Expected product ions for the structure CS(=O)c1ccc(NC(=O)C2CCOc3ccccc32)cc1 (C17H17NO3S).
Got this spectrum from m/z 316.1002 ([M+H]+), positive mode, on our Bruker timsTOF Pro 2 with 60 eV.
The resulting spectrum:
105.070  100 C8H9+
133.065  39 C9H9O+
124.022  36 C6H6NS+
79.054  18 C6H7+
103.054  17 C8H7+
77.039  16 C6H5+
139.045  10 C7H9NS+
91.054  9 C7H7+
93.058  8 C6H7N+
138.038  6 C7H8NS+
115.055  6 C9H7+
140.017  5 C6H6NOS+
119.050  4 C8H7O+
141.025  3 C6H7NOS+
80.049  3
131.049  3 C9H7O+
Collision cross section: 180.4
